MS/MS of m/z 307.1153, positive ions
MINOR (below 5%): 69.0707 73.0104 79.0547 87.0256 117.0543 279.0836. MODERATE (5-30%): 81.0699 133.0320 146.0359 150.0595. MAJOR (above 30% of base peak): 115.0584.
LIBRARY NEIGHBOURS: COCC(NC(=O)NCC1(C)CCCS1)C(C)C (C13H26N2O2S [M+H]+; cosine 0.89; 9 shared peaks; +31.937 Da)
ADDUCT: [M+H]+
CANDIDATE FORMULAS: C12H20ClFN4S (-0.3 ppm), C12H19F5OS (+1.1 ppm), C12H22N2O3S2 (+2.7 ppm), C8H21F2N4O2PS (-3.5 ppm), C11H17F2N4O2P (+7.5 ppm); 47 CHNOPSFCl formulas within 10 ppm
FORMULA: C12H22N2O3S2
FRAGMENTS: 150.0595 C5H12NO2S+; 133.0320 C5H9O2S+; 115.0584 C6H11S+; 81.0699 C6H9+; 79.0547 C6H7+; 73.0104 C3H5S+
SMILES: CC1(CNC(=O)NC2CCCS(=O)(=O)C2)CCCS1
INSTRUMENT: Bruker timsTOF Pro 2
COLLISION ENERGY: 40 eV
CCS: 172.8
